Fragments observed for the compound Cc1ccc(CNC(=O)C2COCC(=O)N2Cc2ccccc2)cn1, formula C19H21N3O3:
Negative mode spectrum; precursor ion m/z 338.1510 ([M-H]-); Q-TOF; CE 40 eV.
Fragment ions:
{77.0391, 0.16} = C6H5-
{104.0514, 0.05} = C7H6N-
{104.0586, 0.03}
{106.0657, 0.07} = C7H8N-
{130.0645, 0.09} = C9H8N-
{132.0818, 1.00} = C9H10N-
{134.0625, 0.02} = C8H8NO-
{147.0592, 0.03}
{154.0642, 0.03}
{164.0716, 0.12} = C9H10NO2-
{175.0868, 0.07} = C10H11N2O-
{177.0671, 0.04} = C9H9N2O2-
{190.0877, 0.02} = C11H12NO2-
